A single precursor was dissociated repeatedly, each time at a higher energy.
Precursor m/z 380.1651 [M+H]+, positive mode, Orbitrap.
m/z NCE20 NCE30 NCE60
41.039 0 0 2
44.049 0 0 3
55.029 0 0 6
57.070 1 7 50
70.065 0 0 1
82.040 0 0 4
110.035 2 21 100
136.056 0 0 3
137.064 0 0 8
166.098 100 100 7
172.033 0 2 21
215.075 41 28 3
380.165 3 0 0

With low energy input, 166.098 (C8H12N3O+) is the prominent product ion; with high energy input, 110.035 (C4H4N3O+) is.
What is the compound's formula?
C18H23ClFN5O
SMILES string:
CC(C)Cn1cc(NC(=O)N2CCN(c3ccc(F)cc3Cl)CC2)cn1
